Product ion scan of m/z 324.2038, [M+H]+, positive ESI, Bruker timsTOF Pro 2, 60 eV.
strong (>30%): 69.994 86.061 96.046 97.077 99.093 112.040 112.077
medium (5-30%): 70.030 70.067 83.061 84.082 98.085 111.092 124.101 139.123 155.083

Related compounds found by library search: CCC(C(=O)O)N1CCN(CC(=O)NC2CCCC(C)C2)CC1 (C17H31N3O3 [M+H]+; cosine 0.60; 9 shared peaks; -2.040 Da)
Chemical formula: C15H25N5O3
How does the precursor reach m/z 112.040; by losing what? C10H20N4O
What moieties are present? amide, imide, tertiary amine, urea, piperazine
Name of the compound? 3-methyl-1-(4-{4-[(3-methyl-1,2-oxazol-5-yl)methyl]piperazin-1-yl}butanoyl)urea
Any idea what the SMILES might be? CNC(=O)NC(=O)CCCN1CCN(Cc2cc(C)no2)CC1
